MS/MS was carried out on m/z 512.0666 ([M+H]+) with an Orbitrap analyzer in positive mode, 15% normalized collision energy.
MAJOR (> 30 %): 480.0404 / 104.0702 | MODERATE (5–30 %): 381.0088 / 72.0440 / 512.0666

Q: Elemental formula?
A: C19H18ClF4N3O5S
Q: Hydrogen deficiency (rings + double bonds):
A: 10
Q: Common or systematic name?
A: Tiafenacil
Q: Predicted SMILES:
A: COC(=O)CCNC(=O)C(C)Sc1cc(-n2c(=O)cc(C(F)(F)F)n(C)c2=O)c(F)cc1Cl
